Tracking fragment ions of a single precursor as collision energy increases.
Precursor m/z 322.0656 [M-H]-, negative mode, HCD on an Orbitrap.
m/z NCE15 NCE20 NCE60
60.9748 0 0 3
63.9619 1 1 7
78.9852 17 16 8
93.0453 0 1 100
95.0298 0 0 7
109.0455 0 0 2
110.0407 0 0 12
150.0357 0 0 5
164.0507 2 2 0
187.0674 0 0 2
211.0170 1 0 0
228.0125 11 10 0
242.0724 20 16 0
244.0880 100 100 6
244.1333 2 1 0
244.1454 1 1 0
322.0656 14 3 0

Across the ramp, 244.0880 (C13H11FN3O-) is the base peak at the low end and 93.0453 (C5H5N2-) at the high end.
FORMULA: C14H14FN3O3S
SMILES: C(=O)(CN(c1cccc(F)c1)S(C)(=O)=O)Nc1cccnc1
